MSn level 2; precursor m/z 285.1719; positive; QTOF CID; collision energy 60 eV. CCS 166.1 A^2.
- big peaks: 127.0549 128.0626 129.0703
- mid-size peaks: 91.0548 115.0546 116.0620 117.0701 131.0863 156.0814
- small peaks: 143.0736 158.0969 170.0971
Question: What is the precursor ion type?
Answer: [M+H]+
Question: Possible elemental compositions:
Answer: C13H21FN4O2 (-0.8 ppm), C16H20N4O (+3.2 ppm), C12H25FO6 (+3.9 ppm), C8H24N6O3S (+5.5 ppm), C12H26ClFN2O2 (-7.3 ppm); 16 CHNOPSFCl formulas within 10 ppm
Question: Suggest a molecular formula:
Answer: C16H20N4O
Question: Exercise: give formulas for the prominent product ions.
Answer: 156.0814 C11H10N+, 129.0703 C10H9+, 128.0626 C10H8+, 127.0549 C10H7+, 91.0548 C7H7+
Question: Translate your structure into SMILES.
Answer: Cn1cnnc1CN1CCOC2(CCc3ccccc32)C1
Question: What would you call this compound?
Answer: 4'-[(4-methyl-4H-1,2,4-triazol-3-yl)methyl]-2,3-dihydrospiro[indene-1,2'-morpholine]
